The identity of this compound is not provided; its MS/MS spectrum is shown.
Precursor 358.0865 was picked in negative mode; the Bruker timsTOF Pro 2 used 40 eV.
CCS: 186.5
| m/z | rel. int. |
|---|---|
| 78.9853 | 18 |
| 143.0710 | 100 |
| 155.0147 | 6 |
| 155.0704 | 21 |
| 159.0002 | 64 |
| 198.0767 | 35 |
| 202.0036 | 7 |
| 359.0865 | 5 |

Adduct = [M-H]-
Formula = C16H19ClFNO5
Smiles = COc1cc(F)c(C(=O)NCC(C(=O)O)C2CCOCC2)c(Cl)c1
